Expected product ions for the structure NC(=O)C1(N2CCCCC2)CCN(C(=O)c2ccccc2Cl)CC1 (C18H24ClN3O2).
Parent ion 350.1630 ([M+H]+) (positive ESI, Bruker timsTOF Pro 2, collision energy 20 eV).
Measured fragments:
    350.1635;100 C18H25ClN3O2+
    305.1424;87 C17H22ClN2O+
    109.0764;21 C6H9N2+
    138.9951;3 C7H4ClO+
    98.0967;3 C6H12N+
    86.0966;3 C5H12N+
    220.0523;3 C12H11ClNO+
    265.0728;2 C13H14ClN2O2+
    150.1283;2 C10H16N+
